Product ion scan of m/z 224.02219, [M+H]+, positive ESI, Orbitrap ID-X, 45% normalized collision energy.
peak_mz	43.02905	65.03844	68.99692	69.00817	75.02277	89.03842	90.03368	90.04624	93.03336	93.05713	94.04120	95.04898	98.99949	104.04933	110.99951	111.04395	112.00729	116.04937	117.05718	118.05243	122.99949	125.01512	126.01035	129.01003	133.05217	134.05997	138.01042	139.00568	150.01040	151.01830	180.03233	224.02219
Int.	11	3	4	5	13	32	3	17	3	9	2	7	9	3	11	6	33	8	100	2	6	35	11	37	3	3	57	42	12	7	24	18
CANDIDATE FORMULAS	C9H6ClN3O2 (+0.3 ppm), C6H9NO6S (-0.6 ppm), C5H7FN3O4P (-4.1 ppm), C5H4F3N5S (+4.3 ppm); 7 CHNOPSFCl formulas within 5 ppm
FORMULA	C9H6ClN3O2
SMILES	C(=O)(O)c1cnnn1-c1ccccc1Cl
